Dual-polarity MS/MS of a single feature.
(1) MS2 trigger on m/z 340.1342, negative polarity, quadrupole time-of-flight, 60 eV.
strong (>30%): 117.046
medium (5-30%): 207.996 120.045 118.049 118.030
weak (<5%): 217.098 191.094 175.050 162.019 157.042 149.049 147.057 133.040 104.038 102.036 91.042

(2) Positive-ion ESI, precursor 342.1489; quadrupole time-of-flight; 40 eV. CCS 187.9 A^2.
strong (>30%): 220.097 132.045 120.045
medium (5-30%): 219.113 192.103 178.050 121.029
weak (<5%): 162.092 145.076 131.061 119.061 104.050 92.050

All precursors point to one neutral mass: 341.1415 from 340.1342 as [M-H]-, 341.1416 from 342.1489 as [M+H]+.
- Anyone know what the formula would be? C15H23N3O4S
- Identify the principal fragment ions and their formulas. from the [M-H]- precursor, 149.049 C8H7NO2-, 120.045 C7H6NO-, 118.030 C7H4NO-
- Can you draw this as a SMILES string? CC(C)OCC(=O)Nc1ccc(C(=O)N=S(C)(=O)N(C)C)cc1
